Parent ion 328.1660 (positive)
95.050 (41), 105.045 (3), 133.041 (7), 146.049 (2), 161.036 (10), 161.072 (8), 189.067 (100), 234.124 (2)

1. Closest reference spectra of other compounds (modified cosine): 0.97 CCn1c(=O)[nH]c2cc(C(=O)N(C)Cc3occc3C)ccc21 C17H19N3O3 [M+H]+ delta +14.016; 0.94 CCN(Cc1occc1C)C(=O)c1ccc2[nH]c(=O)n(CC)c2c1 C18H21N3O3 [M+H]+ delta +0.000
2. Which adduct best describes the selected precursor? [M+H]+
3. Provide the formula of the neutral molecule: C18H21N3O3
4. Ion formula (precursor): C18H22N3O3+
5. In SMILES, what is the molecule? O=c1[nH]c2cc(C(=O)N(CC)Cc3occc3C)ccc2n1CC
6. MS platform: Bruker timsTOF Pro 2
7. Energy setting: stepped 20/40/60 eV
8. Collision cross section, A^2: 181.9
